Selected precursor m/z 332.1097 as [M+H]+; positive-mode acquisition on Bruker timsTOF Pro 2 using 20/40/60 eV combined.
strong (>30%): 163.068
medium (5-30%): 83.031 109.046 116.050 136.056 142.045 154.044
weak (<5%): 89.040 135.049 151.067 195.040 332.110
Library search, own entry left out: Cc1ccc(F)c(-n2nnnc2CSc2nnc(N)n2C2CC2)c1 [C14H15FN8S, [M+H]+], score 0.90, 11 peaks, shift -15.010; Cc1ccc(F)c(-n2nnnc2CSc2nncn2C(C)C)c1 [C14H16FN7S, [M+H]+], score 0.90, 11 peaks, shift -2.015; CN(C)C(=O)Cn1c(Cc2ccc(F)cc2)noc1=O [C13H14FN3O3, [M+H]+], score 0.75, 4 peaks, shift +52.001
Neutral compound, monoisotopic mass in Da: 331.1015
Give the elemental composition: C14H14FN7S
Write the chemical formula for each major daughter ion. 154.044 C6H8N3S+; 142.045 C5H8N3S+; 109.046 C7H6F+; 89.040 C7H5+
Proposed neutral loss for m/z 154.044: C8H7FN4
Structural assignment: Cc1ccc(F)c(-n2nnnc2CSc2nncn2C2CC2)c1
